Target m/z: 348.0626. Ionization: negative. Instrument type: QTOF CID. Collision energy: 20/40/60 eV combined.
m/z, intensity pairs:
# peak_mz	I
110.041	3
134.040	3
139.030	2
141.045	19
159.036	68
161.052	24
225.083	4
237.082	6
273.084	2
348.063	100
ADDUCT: [M-H]-
FORMULA: C16H13F2N3O2S
SMILES: Cc1ccc(F)c(NS(=O)(=O)c2cnn(-c3ccccc3F)c2)c1
